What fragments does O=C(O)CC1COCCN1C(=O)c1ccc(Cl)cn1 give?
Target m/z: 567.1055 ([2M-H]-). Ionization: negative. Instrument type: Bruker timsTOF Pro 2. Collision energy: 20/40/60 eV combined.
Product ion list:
# mz  Int.  annotation
126.0119  30
239.0591  296  C11H12ClN2O2-
283.0492  1000  C12H12ClN2O4-
